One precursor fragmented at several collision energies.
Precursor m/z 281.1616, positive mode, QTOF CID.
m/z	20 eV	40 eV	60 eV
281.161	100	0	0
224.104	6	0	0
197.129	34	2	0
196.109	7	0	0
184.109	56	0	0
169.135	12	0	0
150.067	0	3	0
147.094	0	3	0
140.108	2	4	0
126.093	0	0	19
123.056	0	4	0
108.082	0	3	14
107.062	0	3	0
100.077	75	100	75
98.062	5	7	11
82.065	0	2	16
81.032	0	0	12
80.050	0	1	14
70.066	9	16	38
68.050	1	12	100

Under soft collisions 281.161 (C13H21N4O3+) leads; under hard collisions 68.050 (C4H6N+) leads.
- So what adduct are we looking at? [M+H]+
- Label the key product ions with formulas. 197.129 C10H17N2O2+, 184.109 C8H14N3O2+, 169.135 C9H17N2O+, 126.093 C7H12NO+, 108.082 C7H10N+, 100.077 C5H10NO+, 98.062 C5H8NO+, 82.065 C5H8N+
- Neutral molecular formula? C13H20N4O3
- Structure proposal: COC1CC(c2nc(C)no2)N(C(=O)CNC2CC2)C1
